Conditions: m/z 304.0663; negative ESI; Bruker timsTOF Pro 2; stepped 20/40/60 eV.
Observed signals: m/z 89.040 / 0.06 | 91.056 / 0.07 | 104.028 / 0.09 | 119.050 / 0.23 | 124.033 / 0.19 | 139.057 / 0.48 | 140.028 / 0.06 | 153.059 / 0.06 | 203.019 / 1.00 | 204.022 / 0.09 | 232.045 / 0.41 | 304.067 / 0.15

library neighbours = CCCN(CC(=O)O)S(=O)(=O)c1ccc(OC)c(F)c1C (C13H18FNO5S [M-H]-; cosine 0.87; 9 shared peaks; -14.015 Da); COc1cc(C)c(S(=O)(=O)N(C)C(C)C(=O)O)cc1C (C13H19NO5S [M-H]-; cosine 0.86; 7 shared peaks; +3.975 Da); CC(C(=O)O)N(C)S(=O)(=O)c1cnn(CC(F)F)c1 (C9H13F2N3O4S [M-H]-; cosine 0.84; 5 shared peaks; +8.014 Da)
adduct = [M-H]-
formula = C12H16FNO5S
groups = carboxylic acid; methoxy; sulfonamide; benzene ring; aryl fluoride
smiles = C(=O)(O)C(C)N(C)S(=O)(=O)c1ccc(OC)c(F)c1C
